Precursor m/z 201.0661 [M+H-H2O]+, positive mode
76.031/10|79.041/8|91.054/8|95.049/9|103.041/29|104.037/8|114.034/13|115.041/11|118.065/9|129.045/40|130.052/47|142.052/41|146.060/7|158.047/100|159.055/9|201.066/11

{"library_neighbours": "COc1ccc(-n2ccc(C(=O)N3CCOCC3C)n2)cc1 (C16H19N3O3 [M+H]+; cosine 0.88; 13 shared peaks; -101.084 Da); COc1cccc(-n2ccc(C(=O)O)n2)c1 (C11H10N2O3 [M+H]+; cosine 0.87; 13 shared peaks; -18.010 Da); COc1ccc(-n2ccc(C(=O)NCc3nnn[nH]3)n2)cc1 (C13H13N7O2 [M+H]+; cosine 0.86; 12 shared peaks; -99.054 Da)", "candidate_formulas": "C11H10N2O3 (+1.1 ppm), C9H12F2N2S (+2.1 ppm), C8H14ClF3O (+3.9 ppm), C7H14F3O2P (+4.8 ppm); 6 CHNOPSFCl formulas within 5 ppm", "formula": "C11H10N2O3", "fragments": "158.047 C9H6N2O+, 142.052 C9H6N2+, 130.052 C8H6N2+, 129.045 C8H5N2+, 76.031 C6H4+", "smiles": "COc1ccc(-n2ccc(C(=O)O)n2)cc1", "instrument": "Orbitrap ID-X, MSn scans merged into one pseudo-MS2", "collision_energy": "NCE 20/30/40/60 merged"}
